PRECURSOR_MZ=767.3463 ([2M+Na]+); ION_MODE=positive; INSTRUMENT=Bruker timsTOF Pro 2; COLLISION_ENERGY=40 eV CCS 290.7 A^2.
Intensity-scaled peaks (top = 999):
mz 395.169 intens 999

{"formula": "C19H24N4O4", "precursor_ion": "C38H48N8NaO8+"}
